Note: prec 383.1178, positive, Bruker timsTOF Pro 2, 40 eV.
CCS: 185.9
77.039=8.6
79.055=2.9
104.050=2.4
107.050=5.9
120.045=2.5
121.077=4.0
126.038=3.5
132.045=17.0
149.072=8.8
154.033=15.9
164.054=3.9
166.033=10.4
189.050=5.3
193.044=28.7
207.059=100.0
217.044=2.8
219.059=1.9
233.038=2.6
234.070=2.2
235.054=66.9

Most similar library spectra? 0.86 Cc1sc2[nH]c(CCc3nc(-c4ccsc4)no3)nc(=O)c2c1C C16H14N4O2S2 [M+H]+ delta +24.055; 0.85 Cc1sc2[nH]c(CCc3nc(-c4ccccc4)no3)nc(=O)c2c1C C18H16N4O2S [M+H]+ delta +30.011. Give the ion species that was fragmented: [M+H]+. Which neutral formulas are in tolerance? C13H24Cl2N6OS (-1.1 ppm), C19H18N4O3S (+1.5 ppm), C25H19O2P (-4.6 ppm), C19H18F4N2S (-5.6 ppm), C18H21Cl2FN4 (-5.8 ppm); 152 CHNOPSFCl formulas within 10 ppm. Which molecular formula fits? C19H18N4O3S. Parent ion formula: C19H19N4O3S+. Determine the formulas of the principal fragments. 207.059 C10H11N2OS+, 193.044 C9H9N2OS+, 189.050 C10H9N2S+, 149.072 C8H9N2O+, 107.050 C7H7O+, 77.039 C6H5+. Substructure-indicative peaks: 77.039 = phenyl. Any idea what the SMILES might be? Cc1sc2[nH]c(CCc3nc(COc4ccccc4)no3)nc(=O)c2c1C.
